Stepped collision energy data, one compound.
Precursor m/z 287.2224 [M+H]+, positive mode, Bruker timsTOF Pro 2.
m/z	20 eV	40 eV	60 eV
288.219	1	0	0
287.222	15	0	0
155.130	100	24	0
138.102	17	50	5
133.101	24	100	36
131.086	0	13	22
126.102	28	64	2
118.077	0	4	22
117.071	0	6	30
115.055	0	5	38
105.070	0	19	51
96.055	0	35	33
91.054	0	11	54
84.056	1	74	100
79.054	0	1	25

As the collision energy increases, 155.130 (C7H15N4+) gives way to 84.056 (C3H6N3+) as the dominant ion.
MS2 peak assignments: 155.130 C7H15N4+; 138.102 C7H12N3+; 133.101 C10H13+; 131.086 C10H11+; 126.102 C6H12N3+; 118.077 C9H10+; 117.071 C9H9+; 115.055 C9H7+. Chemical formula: C17H26N4. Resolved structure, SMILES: CCCn1c(C)nnc1CNC(C)c1cccc(C)c1C.
